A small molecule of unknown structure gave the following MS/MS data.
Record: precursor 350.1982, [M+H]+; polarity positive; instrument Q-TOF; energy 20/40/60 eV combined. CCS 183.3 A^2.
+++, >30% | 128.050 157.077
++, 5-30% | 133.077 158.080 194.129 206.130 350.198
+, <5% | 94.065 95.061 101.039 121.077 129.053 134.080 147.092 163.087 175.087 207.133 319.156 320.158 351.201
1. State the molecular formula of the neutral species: C20H23N5O
2. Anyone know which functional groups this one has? lactam, benzene ring, pyridine, pyrazole
3. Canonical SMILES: CN1C(=O)CCC(CNc2ccc3ccccc3n2)C1c1cnn(C)c1
